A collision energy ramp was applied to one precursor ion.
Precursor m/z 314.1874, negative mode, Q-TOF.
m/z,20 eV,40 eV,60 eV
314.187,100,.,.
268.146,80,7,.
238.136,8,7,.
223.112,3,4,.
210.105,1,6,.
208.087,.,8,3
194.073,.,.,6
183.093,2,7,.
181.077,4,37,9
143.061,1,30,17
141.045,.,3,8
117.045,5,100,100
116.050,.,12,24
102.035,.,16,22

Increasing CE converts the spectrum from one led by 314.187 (C18H24N3O2-) to one led by 117.045 (C7H5N2-).
adduct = [M-H]-
fragments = 268.146 C16H18N3O-; 181.077 C12H9N2-; 143.061 C9H7N2-; 117.045 C7H5N2-; 116.050 C8H6N-; 102.035 C7H4N-
formula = C18H25N3O2
smiles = CCOC1CC(CNc2ccc(C#N)cc2)(N2CCOCC2)C1
